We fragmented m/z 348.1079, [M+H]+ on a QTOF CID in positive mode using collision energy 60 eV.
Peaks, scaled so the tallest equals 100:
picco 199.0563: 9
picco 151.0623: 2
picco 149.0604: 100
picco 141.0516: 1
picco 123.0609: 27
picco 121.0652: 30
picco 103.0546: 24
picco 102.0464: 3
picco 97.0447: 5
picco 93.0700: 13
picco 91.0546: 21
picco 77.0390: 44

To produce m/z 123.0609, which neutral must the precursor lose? C7H12FNO4S. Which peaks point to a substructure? 77.0390 = phenyl. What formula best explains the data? C15H19F2NO4S. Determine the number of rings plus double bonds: 6. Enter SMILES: S1(=O)(=O)CCN(C(=O)c2cc(C)c(OC(F)F)c(C)c2)CC1C.
